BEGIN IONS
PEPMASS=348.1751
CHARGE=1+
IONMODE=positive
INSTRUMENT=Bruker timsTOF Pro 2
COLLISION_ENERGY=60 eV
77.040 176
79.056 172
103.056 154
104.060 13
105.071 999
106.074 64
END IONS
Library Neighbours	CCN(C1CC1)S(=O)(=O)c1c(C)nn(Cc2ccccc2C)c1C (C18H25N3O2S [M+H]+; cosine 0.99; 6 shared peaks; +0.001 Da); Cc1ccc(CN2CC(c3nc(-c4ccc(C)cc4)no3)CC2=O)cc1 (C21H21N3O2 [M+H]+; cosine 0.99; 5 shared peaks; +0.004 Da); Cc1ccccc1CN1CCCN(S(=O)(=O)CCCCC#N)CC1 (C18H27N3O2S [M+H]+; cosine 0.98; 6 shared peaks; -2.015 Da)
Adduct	[M+H]+
Neutral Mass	347.1667
Formula	C18H25N3O2S
Fragments	105.071 C8H9+, 79.056 C6H7+, 77.040 C6H5+
Smiles	S(=O)(=O)(c1c(C)nn(Cc2ccccc2C)c1C)N1CCCCC1
